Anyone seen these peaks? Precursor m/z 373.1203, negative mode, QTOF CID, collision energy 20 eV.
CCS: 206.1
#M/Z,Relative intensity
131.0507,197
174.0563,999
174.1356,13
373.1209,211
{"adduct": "[M-H]-", "formula": "C22H18N2O4", "precursor_ion": "C22H17N2O4-", "fragments": "174.0563 C10H8NO2-; 131.0507 C9H7O-", "smiles": "O=C(NCc1ccc(NC(=O)c2ccco2)cc1)C1=Cc2ccccc2OC1"}
